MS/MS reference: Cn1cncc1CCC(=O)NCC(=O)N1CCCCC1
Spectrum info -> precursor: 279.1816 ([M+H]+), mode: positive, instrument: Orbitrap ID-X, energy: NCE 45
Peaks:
84.080:7[C5H10N+] 86.096:45[C5H12N+] 95.060:64[C5H7N2+] 109.076:4[C6H9N2+] 137.071:48[C7H9N2O+] 143.118:16[C7H15N2O+] 166.097:100[C8H12N3O+] 194.092:10[C9H12N3O2+]
